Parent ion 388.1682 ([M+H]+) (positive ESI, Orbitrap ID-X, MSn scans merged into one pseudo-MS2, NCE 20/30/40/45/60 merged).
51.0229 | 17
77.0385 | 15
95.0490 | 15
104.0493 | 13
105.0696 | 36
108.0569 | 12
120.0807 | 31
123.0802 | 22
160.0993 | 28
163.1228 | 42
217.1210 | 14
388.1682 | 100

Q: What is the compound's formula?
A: C20H25N3O3S
Q: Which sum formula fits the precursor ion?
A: C20H26N3O3S+
Q: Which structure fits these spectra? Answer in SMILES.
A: Cc1ccc(C)c(S(=O)(=O)NCC(=O)N2CCN(c3ccccc3)CC2)c1
